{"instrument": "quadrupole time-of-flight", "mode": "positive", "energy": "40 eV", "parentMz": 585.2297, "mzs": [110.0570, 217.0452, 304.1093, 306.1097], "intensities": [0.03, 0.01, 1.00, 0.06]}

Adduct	[2M+Na]+
Formula	C13H19N3O2S
Fragments	304.1093 C13H19N3NaO2S+, 110.0570 C4H9NNaO+
Name	(3S)-3-hydroxy-N-(6-methyl-4,5,6,7-tetrahydro-1,3-benzothiazol-2-yl)pyrrolidine-1-carboxamide
Smiles	C1Cc2nc(NC(=O)N3CCC(O)C3)sc2CC1C
